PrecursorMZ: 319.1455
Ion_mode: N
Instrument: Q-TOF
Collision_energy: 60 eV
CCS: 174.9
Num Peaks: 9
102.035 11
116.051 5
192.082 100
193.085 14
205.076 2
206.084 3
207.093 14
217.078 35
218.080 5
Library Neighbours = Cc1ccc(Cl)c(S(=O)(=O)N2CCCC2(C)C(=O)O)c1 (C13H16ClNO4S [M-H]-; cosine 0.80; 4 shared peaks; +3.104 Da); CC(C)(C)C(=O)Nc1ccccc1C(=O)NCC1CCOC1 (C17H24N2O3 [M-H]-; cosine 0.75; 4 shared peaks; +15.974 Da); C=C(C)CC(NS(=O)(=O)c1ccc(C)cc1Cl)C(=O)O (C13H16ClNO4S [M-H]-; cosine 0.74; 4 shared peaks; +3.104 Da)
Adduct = [M-H]-
Neutral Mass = 320.1525
Candidate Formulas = C20H20N2O2 (+0.9 ppm), C10H21FN8OS (-4.8 ppm), C13H25FN4S2 (+7.2 ppm), C14H25ClN2O4 (+7.8 ppm), C13H25N2O5P (+8.3 ppm); 36 CHNOPSFCl formulas within 10 ppm
Formula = C20H20N2O2
Precursor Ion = C20H19N2O2-
Smiles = c1ccccc1-c1[nH]c2ccccc2c1NC(=O)C(O)C1CCC1
